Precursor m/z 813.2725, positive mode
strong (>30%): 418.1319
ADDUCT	[2M+Na]+
FORMULA	C20H21N5O2S
INSTRUMENT	Bruker timsTOF Pro 2
COLLISION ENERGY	20/40/60 eV combined
CCS	273.0
